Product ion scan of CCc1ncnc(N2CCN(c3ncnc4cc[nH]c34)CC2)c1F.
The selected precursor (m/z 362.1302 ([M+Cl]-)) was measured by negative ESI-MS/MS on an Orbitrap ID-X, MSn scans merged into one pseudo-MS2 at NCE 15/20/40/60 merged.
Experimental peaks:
Intense (> 30 %): 140.0628 [C6H7FN3-] 326.1532 [C16H17FN7-] | Moderate (5–30 %): 159.0674 [C8H7N4-] 125.0395 185.0829 [C10H9N4-] 91.0301 [C5H3N2-] | Faint (≤ 5 %): 105.0333 58.0097
